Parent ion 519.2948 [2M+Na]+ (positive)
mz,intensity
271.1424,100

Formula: C14H20N2O2
Precursor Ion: C28H40N4NaO4+
Fragments: 271.1424 C14H20N2NaO2+
Instrument: Bruker timsTOF Pro 2
Collision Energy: 20 eV
Ccs: 226.0
